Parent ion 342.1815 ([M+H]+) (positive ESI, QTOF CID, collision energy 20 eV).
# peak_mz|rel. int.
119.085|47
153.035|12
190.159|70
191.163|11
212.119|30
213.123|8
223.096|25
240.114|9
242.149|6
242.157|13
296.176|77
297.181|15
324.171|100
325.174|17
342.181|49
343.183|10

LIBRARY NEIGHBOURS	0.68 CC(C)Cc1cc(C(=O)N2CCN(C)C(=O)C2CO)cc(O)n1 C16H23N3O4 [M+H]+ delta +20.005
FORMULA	C19H23N3O3
FRAGMENTS	324.171 C19H22N3O2+; 296.176 C18H22N3O+; 190.159 C13H20N+
GROUPS	carboxylic acid; amide; benzene ring
SMILES	Cc1cccc(C)c1CN(CC(C)C)C(=O)c1cnc(C(=O)O)cn1
